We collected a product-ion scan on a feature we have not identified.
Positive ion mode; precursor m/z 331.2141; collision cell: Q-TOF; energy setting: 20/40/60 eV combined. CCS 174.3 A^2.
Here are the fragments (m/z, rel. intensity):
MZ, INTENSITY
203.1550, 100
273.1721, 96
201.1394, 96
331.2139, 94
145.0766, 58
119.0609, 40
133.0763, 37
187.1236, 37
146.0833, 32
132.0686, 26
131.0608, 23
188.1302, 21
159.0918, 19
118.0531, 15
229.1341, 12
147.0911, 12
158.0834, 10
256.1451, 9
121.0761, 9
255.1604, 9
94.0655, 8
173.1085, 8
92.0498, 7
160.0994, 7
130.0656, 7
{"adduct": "[M+H]+", "formula": "C18H26N4O2", "smiles": "COC(C)c1noc(CNc2ccccc2N2CCCCCC2)n1"}
